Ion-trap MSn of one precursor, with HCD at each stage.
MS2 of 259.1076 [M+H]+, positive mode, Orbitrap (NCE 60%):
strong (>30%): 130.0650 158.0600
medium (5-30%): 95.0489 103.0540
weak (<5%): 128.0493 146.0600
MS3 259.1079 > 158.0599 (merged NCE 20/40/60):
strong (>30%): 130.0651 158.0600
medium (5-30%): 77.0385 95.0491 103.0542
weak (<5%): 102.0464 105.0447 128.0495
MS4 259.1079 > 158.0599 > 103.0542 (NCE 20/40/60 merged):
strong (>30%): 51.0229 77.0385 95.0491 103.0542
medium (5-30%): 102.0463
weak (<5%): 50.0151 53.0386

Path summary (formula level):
C14H15N2O3+ -(C4H7NO2)-> C10H8NO+ -(C2HNO)-> C8H7+
FORMULA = C14H14N2O3
SMILES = Cn1cc(C(=O)NC2(C(=O)O)CC2)c2ccccc21
